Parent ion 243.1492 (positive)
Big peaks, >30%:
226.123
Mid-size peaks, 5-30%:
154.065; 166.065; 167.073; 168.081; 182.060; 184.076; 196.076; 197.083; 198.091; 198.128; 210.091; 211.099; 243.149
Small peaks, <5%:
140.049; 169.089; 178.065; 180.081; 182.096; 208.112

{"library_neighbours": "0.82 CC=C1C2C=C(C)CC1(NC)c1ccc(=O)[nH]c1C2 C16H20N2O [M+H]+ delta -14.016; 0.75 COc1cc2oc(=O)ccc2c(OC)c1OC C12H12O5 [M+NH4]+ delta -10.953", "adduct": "[M+H]+", "formula": "C15H18N2O", "fragments": "226.123 C15H16NO+; 211.099 C14H13NO+; 197.083 C13H11NO+", "groups": "primary amine, pyridine", "name": "Huperzine A", "smiles": "CC=C1C2C=C(C)CC1(N)c1ccc(=O)[nH]c1C2", "reported_from": "Huperzia serrata, Phlegmariurus varius and 19 more", "instrument": "Orbitrap ID-X, MSn scans merged into one pseudo-MS2", "collision_energy": "merged NCE 20/30/40/60"}
